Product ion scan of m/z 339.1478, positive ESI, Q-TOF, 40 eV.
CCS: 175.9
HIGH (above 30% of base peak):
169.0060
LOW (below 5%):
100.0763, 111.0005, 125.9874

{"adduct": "[M+H]+", "formula": "C17H23ClN2O3", "groups": "amide; methoxy; tertiary amine; benzene ring; morpholine; pyrrolidine; aryl chloride", "smiles": "COc1cc(Cl)ccc1C(=O)N1CCC(CN2CCOCC2)C1"}
